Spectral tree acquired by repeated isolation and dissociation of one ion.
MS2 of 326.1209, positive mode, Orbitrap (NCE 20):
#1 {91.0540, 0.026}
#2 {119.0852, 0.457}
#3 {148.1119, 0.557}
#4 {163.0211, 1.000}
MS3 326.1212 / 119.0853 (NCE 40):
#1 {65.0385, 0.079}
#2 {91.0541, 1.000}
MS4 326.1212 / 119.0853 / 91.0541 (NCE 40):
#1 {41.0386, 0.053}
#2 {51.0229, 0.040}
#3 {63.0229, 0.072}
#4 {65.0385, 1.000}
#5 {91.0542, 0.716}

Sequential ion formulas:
C19H20NO2S+, minus C10H9NO2S gives C9H11+, minus C2H4 gives C7H7+
Note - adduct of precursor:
[M+H]+
Q: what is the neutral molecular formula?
C19H19NO2S
Structural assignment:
CCC(C(=O)NCc1cc(-c2ccoc2)cs1)c1ccccc1
